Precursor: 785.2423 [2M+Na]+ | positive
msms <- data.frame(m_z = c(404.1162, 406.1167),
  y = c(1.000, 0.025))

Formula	C19H19N5O2S
Instrument	Bruker timsTOF Pro 2
Collision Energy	40 eV
Ccs	274.9
